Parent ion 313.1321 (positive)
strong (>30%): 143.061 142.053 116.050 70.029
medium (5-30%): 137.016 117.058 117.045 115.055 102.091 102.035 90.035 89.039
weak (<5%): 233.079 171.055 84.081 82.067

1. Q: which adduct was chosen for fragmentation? [M+H]+
2. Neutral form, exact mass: 312.1241
3. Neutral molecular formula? C15H21ClN2O3
4. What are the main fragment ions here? 143.061 C9H7N2+, 116.050 C8H6N+, 70.029 C3H4NO+
5. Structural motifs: methoxy, urea, benzene ring, morpholine, aryl chloride
6. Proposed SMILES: c1cc(Cl)ccc1C(CNC(=O)N1CCOC(C)C1)OC
7. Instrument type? Bruker timsTOF Pro 2
8. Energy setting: 60 eV
9. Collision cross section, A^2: 175.7
